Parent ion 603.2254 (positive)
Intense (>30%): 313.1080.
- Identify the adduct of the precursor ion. [2M+Na]+
- What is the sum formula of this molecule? C14H15FN4O2
- Ion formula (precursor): C28H30F2N8NaO4+
- Which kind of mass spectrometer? Bruker timsTOF Pro 2
- Energy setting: 60 eV
- CCS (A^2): 248.0
